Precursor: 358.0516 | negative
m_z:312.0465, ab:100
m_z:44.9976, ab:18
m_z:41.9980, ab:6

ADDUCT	[M+HCOO]-
FORMULA	C12H9F6NO2
FRAGMENTS	312.0465 C12H8F6NO2-, 44.9976 CHO2-, 41.9980 CNO-
SMILES	CC1NC(=O)OC1c1cc(C(F)(F)F)cc(C(F)(F)F)c1
INSTRUMENT	Orbitrap ID-X
COLLISION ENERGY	15% (normalized)
